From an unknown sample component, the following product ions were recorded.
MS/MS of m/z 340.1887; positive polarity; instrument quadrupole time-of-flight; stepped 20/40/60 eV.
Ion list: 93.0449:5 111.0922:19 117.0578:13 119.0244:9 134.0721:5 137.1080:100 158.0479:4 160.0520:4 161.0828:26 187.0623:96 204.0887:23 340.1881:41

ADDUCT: [M+H]+
FORMULA: C17H21N7O
SMILES: n1cccn1-c1ccc(NC(=O)NC(C)c2c(C)nn(C)c2C)cn1
